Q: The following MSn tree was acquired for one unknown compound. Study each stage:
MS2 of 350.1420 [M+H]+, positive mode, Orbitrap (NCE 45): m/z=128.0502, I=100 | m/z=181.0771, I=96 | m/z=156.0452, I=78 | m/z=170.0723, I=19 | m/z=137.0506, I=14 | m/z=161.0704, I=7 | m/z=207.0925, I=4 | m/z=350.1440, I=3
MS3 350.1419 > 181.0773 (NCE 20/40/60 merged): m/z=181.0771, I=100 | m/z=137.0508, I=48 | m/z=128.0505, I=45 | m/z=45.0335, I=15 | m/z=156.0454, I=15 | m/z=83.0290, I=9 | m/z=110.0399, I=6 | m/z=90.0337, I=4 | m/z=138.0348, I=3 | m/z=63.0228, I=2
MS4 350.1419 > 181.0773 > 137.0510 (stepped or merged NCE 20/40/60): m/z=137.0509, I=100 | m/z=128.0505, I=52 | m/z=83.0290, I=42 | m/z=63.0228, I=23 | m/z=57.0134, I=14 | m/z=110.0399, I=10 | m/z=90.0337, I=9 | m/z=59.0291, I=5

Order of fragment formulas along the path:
C16H18F2N5O2+ -(C7H8FN3O)-> C9H10FN2O+ -(C2H4O)-> C7H6FN2+
Question: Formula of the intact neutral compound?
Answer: C16H17F2N5O2
Question: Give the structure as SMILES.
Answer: Cc1cc(C(=O)N2CCN(c3nc(C)c(F)c(=O)[nH]3)CC2)ncc1F
